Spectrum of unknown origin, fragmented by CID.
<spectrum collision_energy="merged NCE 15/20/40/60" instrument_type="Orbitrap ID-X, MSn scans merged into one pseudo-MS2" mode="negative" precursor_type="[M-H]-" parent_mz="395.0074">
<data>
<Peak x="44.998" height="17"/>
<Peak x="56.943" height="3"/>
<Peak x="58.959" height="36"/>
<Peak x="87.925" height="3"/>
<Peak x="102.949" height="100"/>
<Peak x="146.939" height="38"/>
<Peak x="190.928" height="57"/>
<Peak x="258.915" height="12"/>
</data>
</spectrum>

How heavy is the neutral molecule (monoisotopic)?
396.0146
Loss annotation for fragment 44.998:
C11H17Cl3O6
Give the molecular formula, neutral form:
C12H19Cl3O8
What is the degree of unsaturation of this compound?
2
functional_groups:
alcohol
Proposed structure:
OCC1OC(OC2(CCl)OC(CCl)C(O)C2O)C(O)C(O)C1Cl
Proper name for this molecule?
Trichlorogalactosucrose
